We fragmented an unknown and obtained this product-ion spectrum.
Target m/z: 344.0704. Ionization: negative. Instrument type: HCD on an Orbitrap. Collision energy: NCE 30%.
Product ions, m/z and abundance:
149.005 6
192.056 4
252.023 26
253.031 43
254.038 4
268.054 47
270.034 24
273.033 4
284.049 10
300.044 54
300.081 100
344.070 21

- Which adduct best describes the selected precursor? [M-H]-
- Determine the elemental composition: C16H15N3O4S
- Please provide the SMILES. COc1ccc(CNc2ncnc3c(C(=O)O)csc23)c(OC)c1
